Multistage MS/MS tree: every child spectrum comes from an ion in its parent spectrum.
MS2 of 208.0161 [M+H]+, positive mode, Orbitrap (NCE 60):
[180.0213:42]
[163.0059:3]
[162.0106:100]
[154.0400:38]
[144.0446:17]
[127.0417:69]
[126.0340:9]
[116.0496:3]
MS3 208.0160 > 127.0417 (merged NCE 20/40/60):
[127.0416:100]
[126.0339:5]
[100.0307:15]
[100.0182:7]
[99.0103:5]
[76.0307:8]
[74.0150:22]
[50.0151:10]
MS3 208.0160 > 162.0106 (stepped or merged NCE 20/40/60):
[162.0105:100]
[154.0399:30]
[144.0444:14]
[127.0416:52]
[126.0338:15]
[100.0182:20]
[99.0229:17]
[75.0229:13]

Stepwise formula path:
C10H7ClNO2+ -(CH2ClO2)-> C9H5N+
C10H7ClNO2+ -(CH2O2)-> C9H5ClN+
1. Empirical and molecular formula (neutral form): C10H6ClNO2
2. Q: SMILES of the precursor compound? O=C(O)c1nc2ccccc2cc1Cl
3. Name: 3-chloroquinoline-2-carboxylic acid
